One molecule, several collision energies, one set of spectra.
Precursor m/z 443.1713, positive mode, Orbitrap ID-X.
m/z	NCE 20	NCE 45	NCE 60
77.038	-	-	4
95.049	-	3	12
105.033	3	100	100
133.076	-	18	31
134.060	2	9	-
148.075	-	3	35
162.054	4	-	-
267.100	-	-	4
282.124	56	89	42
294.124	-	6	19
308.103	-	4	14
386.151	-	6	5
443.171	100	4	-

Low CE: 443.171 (C25H23N4O4+) most intense. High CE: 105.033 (C7H5O+) most intense.
Identify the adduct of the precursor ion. [M+H]+. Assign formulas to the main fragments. 308.103 C17H14N3O3+; 294.124 C17H16N3O2+; 282.124 C16H16N3O2+; 133.076 C8H9N2+; 105.033 C7H5O+; 95.049 C6H7O+. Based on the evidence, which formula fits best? C25H22N4O4. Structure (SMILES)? COc1ccc(-n2c(C)nc3ccc(NC(=O)CNC(=O)c4ccccc4)cc3c2=O)cc1.
